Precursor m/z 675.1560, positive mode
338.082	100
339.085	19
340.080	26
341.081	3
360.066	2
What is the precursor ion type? [2M+H]+. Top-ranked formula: C14H13ClFN5O2. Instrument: Bruker timsTOF Pro 2. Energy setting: 20 eV. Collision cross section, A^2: 245.0.
